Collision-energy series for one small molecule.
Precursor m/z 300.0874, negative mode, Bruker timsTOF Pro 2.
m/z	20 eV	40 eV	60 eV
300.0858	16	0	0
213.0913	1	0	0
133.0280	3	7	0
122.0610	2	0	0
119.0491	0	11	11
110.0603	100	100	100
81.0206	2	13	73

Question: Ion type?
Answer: [M-H]-
Question: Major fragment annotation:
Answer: 119.0491 C8H7O-; 110.0603 C6H8NO-
Question: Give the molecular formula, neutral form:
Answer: C16H15NO5
Question: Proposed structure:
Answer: Cc1oc(CNC(=O)C2COc3ccccc32)cc1C(=O)O
